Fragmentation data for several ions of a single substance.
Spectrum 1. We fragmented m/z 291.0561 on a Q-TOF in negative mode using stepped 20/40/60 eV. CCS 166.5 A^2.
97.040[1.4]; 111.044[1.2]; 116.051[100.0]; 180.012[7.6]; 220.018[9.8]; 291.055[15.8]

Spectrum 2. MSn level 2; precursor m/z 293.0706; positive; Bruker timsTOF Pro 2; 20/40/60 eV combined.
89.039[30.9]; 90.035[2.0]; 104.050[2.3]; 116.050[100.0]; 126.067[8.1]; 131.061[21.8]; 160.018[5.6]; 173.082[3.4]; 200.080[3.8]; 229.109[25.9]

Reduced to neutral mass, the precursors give 292.0634 from 291.0561 as [M-H]-; 292.0633 from 293.0706 as [M+H]+.
{"formula": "C12H12N4O3S", "fragments": "from the [M+H]+ precursor, 116.050 C8H6N+; 89.039 C7H5+", "smiles": "CCc1nc(NS(=O)(=O)Cc2ccc(C#N)cc2)no1"}
